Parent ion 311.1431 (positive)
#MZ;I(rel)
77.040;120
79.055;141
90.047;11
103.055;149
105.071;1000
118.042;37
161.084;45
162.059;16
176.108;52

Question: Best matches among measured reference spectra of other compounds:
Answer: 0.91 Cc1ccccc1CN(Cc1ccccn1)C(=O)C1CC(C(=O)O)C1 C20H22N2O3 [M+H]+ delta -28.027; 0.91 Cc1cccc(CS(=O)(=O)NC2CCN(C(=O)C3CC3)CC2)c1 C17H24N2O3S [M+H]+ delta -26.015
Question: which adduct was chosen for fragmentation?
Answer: [M+H]+
Question: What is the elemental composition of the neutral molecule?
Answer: C15H22N2O3S
Question: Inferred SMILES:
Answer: C(=O)(NCCN1CCS(=O)(=O)CC1)C(C)c1ccccc1
Question: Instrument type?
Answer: Bruker timsTOF Pro 2
Question: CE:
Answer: 60 eV
Question: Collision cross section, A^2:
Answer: 175.7
